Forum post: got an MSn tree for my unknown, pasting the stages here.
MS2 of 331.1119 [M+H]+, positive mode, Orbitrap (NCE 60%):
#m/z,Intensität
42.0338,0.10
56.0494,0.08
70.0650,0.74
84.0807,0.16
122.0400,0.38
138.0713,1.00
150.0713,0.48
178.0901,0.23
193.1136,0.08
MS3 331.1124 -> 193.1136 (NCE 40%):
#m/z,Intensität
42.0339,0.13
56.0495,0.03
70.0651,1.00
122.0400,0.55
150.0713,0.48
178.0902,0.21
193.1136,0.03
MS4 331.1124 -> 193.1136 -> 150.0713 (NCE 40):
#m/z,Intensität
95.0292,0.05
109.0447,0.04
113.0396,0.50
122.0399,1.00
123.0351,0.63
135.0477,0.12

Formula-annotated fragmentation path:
C14H20FN2O4S+ -(C3H6O4S)-> C11H14FN2+ -(C2H5N)-> C9H9FN+
- Which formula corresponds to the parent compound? C14H19FN2O4S
- Please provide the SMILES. O=C(O)CS(=O)(=O)CCN1CCN(c2ccc(F)cc2)CC1
